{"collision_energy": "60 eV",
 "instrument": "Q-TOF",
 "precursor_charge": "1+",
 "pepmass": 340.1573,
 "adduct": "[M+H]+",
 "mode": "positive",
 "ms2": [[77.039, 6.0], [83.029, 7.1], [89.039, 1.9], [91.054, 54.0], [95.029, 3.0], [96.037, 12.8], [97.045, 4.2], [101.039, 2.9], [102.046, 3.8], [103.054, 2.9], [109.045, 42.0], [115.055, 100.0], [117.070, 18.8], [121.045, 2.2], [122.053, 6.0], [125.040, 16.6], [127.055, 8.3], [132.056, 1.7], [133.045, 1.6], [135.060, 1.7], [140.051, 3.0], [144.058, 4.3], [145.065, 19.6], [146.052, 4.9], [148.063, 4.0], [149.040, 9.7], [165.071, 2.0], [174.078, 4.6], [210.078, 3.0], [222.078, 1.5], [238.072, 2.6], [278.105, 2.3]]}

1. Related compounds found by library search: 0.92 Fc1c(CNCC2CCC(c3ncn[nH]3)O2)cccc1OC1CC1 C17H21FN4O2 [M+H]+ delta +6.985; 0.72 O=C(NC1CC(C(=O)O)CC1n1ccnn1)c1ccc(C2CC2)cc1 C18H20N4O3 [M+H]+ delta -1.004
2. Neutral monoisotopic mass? 339.1495
3. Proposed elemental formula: C18H18FN5O
4. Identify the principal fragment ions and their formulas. 149.040 C9H6FO+, 145.065 C10H9O+, 125.040 C7H6FO+, 117.070 C9H9+, 115.055 C9H7+, 109.045 C7H6F+, 96.037 C6H5F+, 91.054 C7H7+
5. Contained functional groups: benzene ring, imidazole, pyrimidine, aryl fluoride
6. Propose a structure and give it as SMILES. C1(n2cnc3c(NCc4cccc(OC5CC5)c4F)ncnc32)CC1
